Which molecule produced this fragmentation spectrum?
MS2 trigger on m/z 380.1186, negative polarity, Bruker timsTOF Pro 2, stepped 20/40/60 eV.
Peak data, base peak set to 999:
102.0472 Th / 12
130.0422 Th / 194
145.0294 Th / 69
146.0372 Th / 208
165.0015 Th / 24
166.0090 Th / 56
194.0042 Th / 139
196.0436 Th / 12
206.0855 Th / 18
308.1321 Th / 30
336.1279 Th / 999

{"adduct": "[M-H]-", "neutral_mass": "381.1246", "formula": "C18H23NO6S", "rdbe": "8", "smiles": "OC(=O)c1oc2ccc(S(=O)(=O)N(C)C3CCC(OC)CC3)cc2c1C"}
